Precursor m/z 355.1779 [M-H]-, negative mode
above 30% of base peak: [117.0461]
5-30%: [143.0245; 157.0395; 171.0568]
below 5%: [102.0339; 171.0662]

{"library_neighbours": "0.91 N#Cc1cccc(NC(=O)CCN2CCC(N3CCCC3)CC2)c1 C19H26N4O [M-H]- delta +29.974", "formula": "C19H24N4O3", "smiles": "N#Cc1ccc(NC(=O)CCN2CCN(C(=O)C3CCCO3)CC2)cc1", "instrument": "Bruker timsTOF Pro 2", "collision_energy": "60 eV", "ccs": "193.4"}
